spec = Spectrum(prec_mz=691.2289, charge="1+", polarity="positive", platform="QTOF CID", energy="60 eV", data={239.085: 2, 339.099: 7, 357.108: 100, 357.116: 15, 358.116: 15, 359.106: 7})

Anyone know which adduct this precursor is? [2M+Na]+
Neutral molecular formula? C16H19ClN4O2
